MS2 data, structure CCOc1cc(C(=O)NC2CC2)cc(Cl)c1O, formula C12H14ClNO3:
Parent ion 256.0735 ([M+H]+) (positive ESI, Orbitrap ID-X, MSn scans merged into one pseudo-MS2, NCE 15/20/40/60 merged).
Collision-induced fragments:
(51.0229,32)
(79.0177,51)
(107.0127,19) "C6H3O2+"
(114.9944,14) "C5H4ClO+"
(161.0000,16)
(170.9844,66) "C7H4ClO3+"
(170.9953,24)
(199.0156,100) "C9H8ClO3+"
